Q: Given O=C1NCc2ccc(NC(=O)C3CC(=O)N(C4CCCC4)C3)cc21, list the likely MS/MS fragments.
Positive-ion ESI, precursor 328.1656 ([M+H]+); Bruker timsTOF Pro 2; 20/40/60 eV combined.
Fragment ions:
98.097 999
106.066 390
149.071 979
203.082 520
231.077 492
260.103 668
328.166 719
